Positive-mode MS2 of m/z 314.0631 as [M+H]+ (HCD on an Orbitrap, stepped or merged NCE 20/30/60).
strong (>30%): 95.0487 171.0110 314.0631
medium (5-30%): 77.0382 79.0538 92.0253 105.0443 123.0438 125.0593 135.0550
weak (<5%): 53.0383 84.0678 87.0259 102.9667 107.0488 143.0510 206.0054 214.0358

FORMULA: C12H15N3O3S2
DIAGNOSTIC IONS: 77.0382 = phenyl
RDBE: 7
SMILES: COc1ccc(S(=O)(=O)Nc2nnc(C(C)C)s2)cc1
NAME: N-(5-isopropyl-1,3,4-thiadiazol-2-yl)-4-methoxybenzenesulfonamide
